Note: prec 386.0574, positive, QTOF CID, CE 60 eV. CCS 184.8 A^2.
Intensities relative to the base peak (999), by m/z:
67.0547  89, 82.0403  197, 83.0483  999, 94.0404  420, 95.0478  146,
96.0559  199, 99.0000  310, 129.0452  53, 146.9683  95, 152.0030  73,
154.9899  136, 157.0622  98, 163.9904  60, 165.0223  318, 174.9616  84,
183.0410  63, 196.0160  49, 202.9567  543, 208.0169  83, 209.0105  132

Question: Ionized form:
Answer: [M+H]+
Question: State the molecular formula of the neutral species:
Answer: C15H16ClN3O5S
Question: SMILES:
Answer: O=C(O)c1ccc(S(=O)(=O)Nc2ccn(C3CCOCC3)n2)c(Cl)c1
